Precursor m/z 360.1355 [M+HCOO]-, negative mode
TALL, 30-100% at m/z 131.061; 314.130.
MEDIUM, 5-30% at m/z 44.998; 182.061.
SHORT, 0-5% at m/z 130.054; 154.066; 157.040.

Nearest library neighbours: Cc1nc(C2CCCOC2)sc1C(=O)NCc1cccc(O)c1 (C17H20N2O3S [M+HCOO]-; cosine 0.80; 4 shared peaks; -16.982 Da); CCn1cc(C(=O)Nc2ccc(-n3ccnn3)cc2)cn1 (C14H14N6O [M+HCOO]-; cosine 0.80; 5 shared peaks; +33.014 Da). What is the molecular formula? C20H17N3O. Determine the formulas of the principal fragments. 314.130 C20H16N3O-; 182.061 C12H8NO-; 131.061 C8H7N2-. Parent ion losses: CH2O2 (formic acid from the adduct) to 314.130. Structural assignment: O=C(CCc1ccc2ccccc2n1)Nc1cccc2cc[nH]c12. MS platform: Orbitrap ID-X, MSn scans merged into one pseudo-MS2. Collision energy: NCE 15/20/40/60 merged.
